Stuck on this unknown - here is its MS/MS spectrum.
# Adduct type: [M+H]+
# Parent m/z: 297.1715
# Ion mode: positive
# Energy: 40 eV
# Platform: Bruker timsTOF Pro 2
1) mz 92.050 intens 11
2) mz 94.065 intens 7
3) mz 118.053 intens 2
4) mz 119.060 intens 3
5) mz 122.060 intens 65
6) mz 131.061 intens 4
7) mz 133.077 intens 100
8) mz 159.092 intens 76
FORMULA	C17H20N4O
SMILES	COc1ccc(CNC(C)c2nc3ccccc3n2C)cn1
NAME	[(6-methoxypyridin-3-yl)methyl][1-(1-methyl-1H-1,3-benzodiazol-2-yl)ethyl]amine
